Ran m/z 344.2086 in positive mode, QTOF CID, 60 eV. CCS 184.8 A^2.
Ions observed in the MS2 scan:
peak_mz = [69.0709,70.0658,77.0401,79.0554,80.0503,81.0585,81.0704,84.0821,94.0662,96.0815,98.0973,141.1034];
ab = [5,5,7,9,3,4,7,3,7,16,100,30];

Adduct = [M+H]+
Neutral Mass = 343.2008
Formula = C18H25N5O2
Fragments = 98.0973 C6H12N+, 96.0815 C6H10N+, 81.0704 C6H9+, 79.0554 C6H7+, 77.0401 C6H5+
Rdbe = 9
Smiles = CC(C)(C)C(=O)N1CCC(Cn2nnn(-c3ccccc3)c2=O)CC1
